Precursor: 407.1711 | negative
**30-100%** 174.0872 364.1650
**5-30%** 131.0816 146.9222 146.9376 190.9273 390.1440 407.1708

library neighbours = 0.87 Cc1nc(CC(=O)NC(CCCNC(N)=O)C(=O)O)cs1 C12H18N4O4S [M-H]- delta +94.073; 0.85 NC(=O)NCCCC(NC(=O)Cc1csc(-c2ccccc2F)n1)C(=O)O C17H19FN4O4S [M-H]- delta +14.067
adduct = [M-H]-
formula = C22H24N4O4
groups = carboxylic acid; amide; urea; benzene ring; indole
name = EiM08-07336
smiles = NC(=O)NCCCC(NC(=O)Cn1c(-c2ccccc2)cc2ccccc21)C(=O)O
instrument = Orbitrap ID-X
collision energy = NCE 20
